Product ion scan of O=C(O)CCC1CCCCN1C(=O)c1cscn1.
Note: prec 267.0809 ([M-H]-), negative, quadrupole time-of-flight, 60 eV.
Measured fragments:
No.	Product m/z	Abund [%]
1	83.9914	100
2	196.0800	20
3	81.9771	17
4	136.0745	12
5	196.0855	10
6	168.0476	6
Ion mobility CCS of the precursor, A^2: 161.8
